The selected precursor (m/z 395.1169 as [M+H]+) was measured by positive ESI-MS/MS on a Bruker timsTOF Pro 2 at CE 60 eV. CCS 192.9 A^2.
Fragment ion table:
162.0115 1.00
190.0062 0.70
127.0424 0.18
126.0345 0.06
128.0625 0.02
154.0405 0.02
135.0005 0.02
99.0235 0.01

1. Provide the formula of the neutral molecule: C22H19ClN2O3
2. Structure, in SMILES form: O=C(c1cc(Cl)cc2cccnc12)N1CCC(C(=O)O)(c2ccccc2)CC1
